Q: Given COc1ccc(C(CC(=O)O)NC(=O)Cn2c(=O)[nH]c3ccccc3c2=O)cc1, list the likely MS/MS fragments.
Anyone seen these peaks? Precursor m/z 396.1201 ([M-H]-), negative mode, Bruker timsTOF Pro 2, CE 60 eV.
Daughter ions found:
ms2 <- data.frame(productMz = c(99.0196, 102.0354, 117.0454, 118.0301, 132.0471, 145.0434, 147.0555, 157.0404, 161.0359, 174.0429, 175.0501, 200.0464),
  RelativeIntensity = c(0.07, 0.10, 0.13, 0.16, 0.06, 0.06, 0.04, 1.00, 0.07, 0.09, 0.44, 0.58),
  ann = c(NA, NA, "C7H5N2-", NA, "C8H6NO-", "C8H5N2O-", NA, NA, "C8H5N2O2-", NA, NA, NA))
Ion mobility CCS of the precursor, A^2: 198.9
